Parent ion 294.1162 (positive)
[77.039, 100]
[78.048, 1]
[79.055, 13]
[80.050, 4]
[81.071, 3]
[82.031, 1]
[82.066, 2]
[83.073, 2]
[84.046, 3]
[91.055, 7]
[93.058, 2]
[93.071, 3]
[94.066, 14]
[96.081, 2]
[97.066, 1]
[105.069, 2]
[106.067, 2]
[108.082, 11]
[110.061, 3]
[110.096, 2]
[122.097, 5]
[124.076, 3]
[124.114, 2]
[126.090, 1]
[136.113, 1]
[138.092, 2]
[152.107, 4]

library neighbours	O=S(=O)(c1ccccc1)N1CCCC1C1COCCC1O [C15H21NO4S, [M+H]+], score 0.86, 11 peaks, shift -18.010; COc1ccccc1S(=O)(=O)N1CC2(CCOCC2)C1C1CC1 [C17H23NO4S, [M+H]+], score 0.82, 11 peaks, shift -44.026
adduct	[M+H-H2O]+
formula	C15H21NO4S
diagnostic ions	77.039 = phenyl
smiles	O=S(=O)(c1ccccc1)N1CCOCC1C1CCCC1O
instrument	Bruker timsTOF Pro 2
collision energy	60 eV
ccs	162.1
